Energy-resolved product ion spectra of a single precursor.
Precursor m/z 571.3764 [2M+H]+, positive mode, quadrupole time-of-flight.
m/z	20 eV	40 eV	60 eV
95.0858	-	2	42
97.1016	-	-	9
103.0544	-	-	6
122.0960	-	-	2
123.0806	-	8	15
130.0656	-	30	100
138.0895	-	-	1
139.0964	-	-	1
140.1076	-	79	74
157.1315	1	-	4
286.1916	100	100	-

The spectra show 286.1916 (C17H24N3O+) as the strongest signal at low energy, with 130.0656 (C9H8N+) taking its place at high energy.
{"fragments": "286.1916 C17H24N3O+; 140.1076 C8H14NO+; 130.0656 C9H8N+; 123.0806 C8H11O+; 95.0858 C7H11+", "formula": "C17H23N3O", "smiles": "CC(NCC1CCC(C(N)=O)CC1)c1cccc(C#N)c1"}
